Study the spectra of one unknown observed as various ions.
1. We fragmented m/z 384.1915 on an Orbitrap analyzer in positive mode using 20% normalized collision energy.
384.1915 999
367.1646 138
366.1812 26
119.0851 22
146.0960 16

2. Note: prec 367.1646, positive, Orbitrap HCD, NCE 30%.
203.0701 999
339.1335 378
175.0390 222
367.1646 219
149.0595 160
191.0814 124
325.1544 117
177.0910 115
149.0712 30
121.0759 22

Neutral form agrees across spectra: 366.1577 from 384.1915 as [M+NH4]+, 366.1573 from 367.1646 as [M+H]+.
FORMULA: C21H22N2O4
FRAGMENTS: from the [M+H]+ precursor, 339.1335 C19H19N2O4+, 203.0701 C12H11O3+, 191.0814 C10H11N2O2+, 175.0390 C10H7O3+, 149.0595 C9H9O2+
SMILES: CCOc1ccc2oc(C)c(C(=O)Nc3ccc(N(C)C(C)=O)cc3)c2c1
NAME: 5-ETHOXY-2-METHYL-N-[4-(N-METHYLACETAMIDO)PHENYL]-1-BENZOFURAN-3-CARBOXAMIDE
